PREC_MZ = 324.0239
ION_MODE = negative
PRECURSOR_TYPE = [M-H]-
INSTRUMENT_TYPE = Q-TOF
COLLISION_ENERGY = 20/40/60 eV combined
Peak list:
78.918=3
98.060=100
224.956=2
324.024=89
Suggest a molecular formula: C14H16BrNO3
Annotation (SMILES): CC1CC1C(=O)NC(CC(=O)O)c1cccc(Br)c1
